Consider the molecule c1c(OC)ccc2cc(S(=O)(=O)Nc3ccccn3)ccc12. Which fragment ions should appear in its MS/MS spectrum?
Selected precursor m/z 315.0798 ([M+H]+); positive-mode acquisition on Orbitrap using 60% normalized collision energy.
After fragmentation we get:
STRONG [30-100%] at m/z 94.0525 [C5H6N2+], 142.0413 [C10H6O+], 145.0647 [C10H9O+], 157.0648 [C11H9O+], 173.0598, 175.0755, 185.0710, 206.0840.
